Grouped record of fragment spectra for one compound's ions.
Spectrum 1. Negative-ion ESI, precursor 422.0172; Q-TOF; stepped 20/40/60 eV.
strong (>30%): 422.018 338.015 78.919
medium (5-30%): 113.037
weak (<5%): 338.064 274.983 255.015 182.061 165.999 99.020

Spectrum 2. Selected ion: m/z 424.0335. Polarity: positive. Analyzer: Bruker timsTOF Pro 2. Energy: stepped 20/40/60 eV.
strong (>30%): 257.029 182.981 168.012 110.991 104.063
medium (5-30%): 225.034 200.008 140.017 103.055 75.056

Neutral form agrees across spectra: 423.0245 from 422.0172 as [M-H]-; 423.0262 from 424.0335 as [M+H]+.
FORMULA	C17H18BrN3O3S
FRAGMENTS	from the [M-H]- precursor, 338.015 C13H13BrN3O3-, 255.015 C10H12BrN2O-, 113.037 C4H5N2O2-, 78.919 Br-
NAME	N-[1-(2-bromophenyl)ethyl]-2-{2-[(thiophen-2-yl)formamido]acetamido}acetamide
SMILES	C(=O)(CNC(=O)c1cccs1)NCC(=O)NC(C)c1ccccc1Br
